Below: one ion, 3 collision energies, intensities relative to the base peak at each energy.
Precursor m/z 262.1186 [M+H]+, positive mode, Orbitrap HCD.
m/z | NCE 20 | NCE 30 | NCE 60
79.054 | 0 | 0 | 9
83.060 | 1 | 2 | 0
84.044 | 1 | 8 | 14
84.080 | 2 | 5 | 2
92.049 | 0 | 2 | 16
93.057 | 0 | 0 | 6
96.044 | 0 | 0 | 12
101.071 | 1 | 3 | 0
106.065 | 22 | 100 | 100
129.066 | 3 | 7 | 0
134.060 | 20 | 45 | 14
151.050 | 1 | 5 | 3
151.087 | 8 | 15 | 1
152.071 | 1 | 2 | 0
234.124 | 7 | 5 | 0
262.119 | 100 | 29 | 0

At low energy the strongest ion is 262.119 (C13H16N3O3+), but at high energy 106.065 (C7H8N+) outgrows it.
Formula	C13H15N3O3
Smiles	O=C1CCC(NC(=O)CCc2cccnc2)C(=O)N1
